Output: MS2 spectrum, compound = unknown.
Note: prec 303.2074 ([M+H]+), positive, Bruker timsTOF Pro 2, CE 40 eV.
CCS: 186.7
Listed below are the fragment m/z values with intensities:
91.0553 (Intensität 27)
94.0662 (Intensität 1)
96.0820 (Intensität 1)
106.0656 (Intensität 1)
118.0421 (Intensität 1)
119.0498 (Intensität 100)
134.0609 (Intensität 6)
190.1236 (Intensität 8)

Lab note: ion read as [M+H]+, so M = 303.2074 - 1.0073 = 302.2001 Da.
For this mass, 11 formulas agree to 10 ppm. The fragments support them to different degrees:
C18H26N2O2 +2.3 ppm, 100%
C13H27ClN6 +5.1 ppm, 81%
C11H23FN8O +7.4 ppm, 27%
C13H24F2N6 -9.7 ppm, 89%
m/z 190.1236 is explained by C18H26N2O2 as C12H16NO+; no subformula of C13H24F2N6 matches it.
Formula C18H26N2O2 matches the most product ion signal (+2.3 ppm, 7 rings plus double bonds).
How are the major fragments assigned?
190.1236 C12H16NO+, loss of C6H11NO
134.0609 C8H8NO+, loss of C10H19NO
119.0498 C8H7O+, loss of C10H20N2O
91.0553 C7H7+, loss of C11H20N2O2; benzyl/tropylium
Pieces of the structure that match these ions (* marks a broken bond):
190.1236 *Cc1cccc(C(=O)NCC(C)C)c1
119.0498 *Cc1cccc(C(*)=O)c1
91.0553 *Cc1cccc(*)c1
It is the C18H26N2O2 compound drawn as CC(C)CNC(=O)c1cccc(CN2CC(O)C3(CC3)C2)c1.
